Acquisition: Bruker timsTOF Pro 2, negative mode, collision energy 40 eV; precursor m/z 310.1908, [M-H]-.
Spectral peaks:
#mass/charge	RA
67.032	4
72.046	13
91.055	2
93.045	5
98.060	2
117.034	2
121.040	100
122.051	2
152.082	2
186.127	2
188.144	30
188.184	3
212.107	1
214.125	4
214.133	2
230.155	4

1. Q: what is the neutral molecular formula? C19H25N3O
2. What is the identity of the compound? N-(2-benzylcyclopentyl)-3-(1H-imidazol-4-yl)-N-methylpropanamide
3. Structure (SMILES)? CN(C(=O)CCc1c[nH]cn1)C1CCCC1Cc1ccccc1
